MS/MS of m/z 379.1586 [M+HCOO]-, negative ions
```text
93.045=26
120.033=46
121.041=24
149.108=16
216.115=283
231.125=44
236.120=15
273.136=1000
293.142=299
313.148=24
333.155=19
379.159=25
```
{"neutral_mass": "334.1617", "candidate_formulas": "C19H26O3S (+0.4 ppm), C9H24F2N6O3S (+1.6 ppm), C19H24ClFN2 (-2.4 ppm), C14H21F3N4O2 (-3.8 ppm); 40 CHNOPSFCl formulas within 10 ppm", "formula": "C14H21F3N4O2", "fragments": "293.142 C14H18FN4O2-; 273.136 C14H17N4O2-; 216.115 C12H14N3O-", "smiles": "CNC(=O)CC1(O)CCCN(Cc2nccn2CC(F)(F)F)C1", "instrument": "Bruker timsTOF Pro 2", "collision_energy": "20/40/60 eV combined", "ccs": "176.2"}
